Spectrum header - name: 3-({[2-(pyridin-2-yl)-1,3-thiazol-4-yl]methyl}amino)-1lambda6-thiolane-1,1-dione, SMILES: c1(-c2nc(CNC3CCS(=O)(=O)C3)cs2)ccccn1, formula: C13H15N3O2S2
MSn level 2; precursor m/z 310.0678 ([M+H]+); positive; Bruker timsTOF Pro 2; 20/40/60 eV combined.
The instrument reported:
dominant (above 30% of base peak): 175.033 [C9H7N2S+]. intermediate (5-30%): 70.996 [C3H3S+],105.045,310.068 [C13H16N3O2S2+].
CCS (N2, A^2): 163.3
